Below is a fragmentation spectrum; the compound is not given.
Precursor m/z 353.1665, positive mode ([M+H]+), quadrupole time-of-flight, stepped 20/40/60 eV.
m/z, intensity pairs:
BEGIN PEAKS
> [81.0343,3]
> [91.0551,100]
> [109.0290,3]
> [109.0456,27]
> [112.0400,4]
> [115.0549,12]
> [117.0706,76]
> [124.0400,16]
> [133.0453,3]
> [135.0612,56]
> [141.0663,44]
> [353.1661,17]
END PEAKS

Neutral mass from [M+H]+: 353.1665 - 1.0073 = 352.1592 Da.
Of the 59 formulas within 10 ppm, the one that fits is C21H21FN2O2 (+1.5 ppm, RDBE 12).
Reading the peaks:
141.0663 C6H9N2O2+, loss of C15H13F
135.0612 C9H8F+, loss of C12H14N2O2
124.0400 C6H6NO2+, loss of C15H16FN
112.0400 C5H6NO2+, loss of C16H16FN
109.0456 C7H6F+, loss of C14H16N2O2; fluorobenzyl
109.0290 C6H5O2+, loss of C15H17FN2
The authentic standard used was 5-(aminomethyl)-N-[3-(3-fluorophenyl)-1-phenylpropyl]furan-3-carboxamide, C21H21FN2O2, SMILES NCc1cc(C(=O)NC(CCc2cccc(F)c2)c2ccccc2)co1.
